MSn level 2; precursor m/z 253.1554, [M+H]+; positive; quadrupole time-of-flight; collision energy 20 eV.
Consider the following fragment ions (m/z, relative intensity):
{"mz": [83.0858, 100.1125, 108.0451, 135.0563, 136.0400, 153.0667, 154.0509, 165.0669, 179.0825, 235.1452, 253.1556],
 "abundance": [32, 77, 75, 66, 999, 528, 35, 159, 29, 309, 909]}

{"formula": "C13H20N2O3", "smiles": "CC(C)(C)C(CO)NC(=O)c1ncoc1C1CC1"}
